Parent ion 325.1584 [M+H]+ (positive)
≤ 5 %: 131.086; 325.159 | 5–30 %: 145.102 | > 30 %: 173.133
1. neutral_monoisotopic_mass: 324.1508
2. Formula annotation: C16H24N2O3S
3. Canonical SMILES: O=S(N)(=O)CCNC(=O)C1(c2ccc(C(C)C)cc2)CCC1
4. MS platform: Bruker timsTOF Pro 2
5. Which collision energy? 20 eV
6. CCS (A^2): 180.7
